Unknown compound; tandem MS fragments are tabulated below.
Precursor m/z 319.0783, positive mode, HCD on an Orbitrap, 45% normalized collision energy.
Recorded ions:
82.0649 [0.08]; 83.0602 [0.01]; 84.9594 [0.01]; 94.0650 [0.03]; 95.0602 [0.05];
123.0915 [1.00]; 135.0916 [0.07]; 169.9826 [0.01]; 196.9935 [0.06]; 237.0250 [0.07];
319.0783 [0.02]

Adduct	[M+H]+
Formula	C15H15ClN4S
Groups	aniline nitrogen; benzene ring; imidazole; thiazole; aryl chloride
Smiles	Cc1nccn1CC1CN(c2nc3ccc(Cl)cc3s2)C1
